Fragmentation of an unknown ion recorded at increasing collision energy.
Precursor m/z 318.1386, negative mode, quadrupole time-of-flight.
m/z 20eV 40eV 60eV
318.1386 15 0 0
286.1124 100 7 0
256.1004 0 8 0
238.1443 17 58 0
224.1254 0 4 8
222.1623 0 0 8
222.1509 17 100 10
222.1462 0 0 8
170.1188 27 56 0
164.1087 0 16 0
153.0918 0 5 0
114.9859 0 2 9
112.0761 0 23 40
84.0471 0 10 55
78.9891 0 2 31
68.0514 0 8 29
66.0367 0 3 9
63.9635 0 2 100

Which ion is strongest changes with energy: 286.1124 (C13H20NO4S-) at the low end, 63.9635 (O2S-) at the high end.
{"adduct": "[M-H]-", "fragments": "286.1124 C13H20NO4S-; 238.1443 C13H20NO3-; 222.1509 C13H20NO2-; 170.1188 C9H16NO2-; 164.1087 C10H14NO-; 112.0761 C6H10NO-; 84.0471 C4H6NO-; 68.0514 C4H6N-", "formula": "C14H25NO5S", "smiles": "COC1CS(=O)(=O)CC1NC(=O)C1CC(C)(C)OC1(C)C"}
